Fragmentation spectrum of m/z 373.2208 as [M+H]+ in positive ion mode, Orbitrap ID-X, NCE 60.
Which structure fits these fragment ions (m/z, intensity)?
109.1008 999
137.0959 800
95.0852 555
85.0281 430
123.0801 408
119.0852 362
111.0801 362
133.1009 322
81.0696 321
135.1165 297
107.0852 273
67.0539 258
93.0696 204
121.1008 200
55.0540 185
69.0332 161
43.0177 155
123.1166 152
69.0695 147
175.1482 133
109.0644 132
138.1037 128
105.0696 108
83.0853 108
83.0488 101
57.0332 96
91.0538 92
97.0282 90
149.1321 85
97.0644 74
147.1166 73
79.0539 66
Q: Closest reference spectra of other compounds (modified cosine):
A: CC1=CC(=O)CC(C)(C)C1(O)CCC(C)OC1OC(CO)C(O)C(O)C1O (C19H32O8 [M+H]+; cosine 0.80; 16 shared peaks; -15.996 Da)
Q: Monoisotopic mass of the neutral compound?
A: 372.2148
Q: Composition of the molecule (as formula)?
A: C19H32O7
Q: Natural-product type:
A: Terpenoids; Apocarotenoids
Q: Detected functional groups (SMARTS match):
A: ketone; alcohol; glycoside
Q: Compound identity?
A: Megastigm-5-en-4-one 9-glucoside
Q: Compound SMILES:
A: CC1=C(CCC(C)OC2OC(CO)C(O)C(O)C2O)C(C)(C)CCC1=O
Q: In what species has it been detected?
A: Lamium album
